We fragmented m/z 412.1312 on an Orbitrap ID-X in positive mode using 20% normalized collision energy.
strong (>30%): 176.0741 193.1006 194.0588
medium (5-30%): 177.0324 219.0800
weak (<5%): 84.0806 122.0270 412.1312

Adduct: [M+H]+. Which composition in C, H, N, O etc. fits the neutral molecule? C16H21F4N3O3S. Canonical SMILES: CCS(=O)(=O)N1CCC(NC(=O)NCc2ccc(F)cc2C(F)(F)F)CC1.
